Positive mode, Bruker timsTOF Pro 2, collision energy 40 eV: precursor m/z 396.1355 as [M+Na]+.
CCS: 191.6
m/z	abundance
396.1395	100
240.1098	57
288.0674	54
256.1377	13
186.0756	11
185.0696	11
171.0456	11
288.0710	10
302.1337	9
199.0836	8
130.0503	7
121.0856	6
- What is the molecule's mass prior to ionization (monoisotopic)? 373.1460
- How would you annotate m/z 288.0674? C13H15NNaO3S+
- Neutral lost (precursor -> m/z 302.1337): C3H3NaO2
- Identify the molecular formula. C19H23N3O3S
- Rings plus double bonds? 10
- What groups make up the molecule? amide, methoxy, pyridine, piperidine, thiophene
- Deduced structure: COc1cc(C)sc1C(=O)N1CCCC(C(=O)Nc2ccc(C)cn2)C1
